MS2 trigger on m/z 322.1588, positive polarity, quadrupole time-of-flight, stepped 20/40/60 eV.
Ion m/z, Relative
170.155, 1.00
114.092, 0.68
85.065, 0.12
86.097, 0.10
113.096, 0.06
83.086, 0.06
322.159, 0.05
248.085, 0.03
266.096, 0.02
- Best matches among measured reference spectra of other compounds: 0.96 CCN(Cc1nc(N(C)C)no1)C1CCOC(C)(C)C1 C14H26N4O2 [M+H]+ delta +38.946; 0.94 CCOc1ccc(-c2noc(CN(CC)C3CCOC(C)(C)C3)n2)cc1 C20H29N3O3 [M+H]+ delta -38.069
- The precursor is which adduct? [M+H]+
- From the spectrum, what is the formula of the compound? C16H23N3O2S
- SMILES: CCN(Cc1nc(-c2ccsc2)no1)C1CCOC(C)(C)C1
